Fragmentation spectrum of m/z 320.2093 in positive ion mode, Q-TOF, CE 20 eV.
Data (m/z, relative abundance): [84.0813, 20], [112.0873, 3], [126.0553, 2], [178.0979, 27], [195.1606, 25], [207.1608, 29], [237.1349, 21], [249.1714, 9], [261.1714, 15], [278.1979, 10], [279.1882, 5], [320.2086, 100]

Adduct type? [M+H]+. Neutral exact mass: 319.2008. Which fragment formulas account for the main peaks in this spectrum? 278.1979 C14H24N5O+; 261.1714 C14H21N4O+; 249.1714 C13H21N4O+; 207.1608 C11H19N4+; 195.1606 C10H19N4+; 178.0979 C9H12N3O+; 84.0813 C5H10N+. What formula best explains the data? C16H25N5O2. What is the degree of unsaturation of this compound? 7. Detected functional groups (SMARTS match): amide; piperidine. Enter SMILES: CC(=O)N1CC(C(=O)N2CCCCC2c2n[nH]c(C(C)C)n2)C1.
